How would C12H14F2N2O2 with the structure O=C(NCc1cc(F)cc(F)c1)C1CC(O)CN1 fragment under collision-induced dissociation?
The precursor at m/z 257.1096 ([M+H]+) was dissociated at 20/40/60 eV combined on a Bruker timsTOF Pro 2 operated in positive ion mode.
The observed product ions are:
[68.0511,10]; [86.0611,100]; [127.0362,7]; [257.1105,28]
Collision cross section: 162.6
